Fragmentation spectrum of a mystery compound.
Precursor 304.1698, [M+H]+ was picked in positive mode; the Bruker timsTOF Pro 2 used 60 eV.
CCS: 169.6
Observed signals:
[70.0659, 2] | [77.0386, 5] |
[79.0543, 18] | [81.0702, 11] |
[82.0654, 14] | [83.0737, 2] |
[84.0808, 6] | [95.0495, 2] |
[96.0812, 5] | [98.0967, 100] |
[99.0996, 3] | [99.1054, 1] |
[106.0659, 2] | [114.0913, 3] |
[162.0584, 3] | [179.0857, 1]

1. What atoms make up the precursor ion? C13H26N3O3S+
2. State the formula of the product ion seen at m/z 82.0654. C5H8N+
3. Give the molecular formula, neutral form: C13H25N3O3S
4. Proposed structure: CC1CCC(NC(=O)N2CCC(CS(N)(=O)=O)CC2)C1
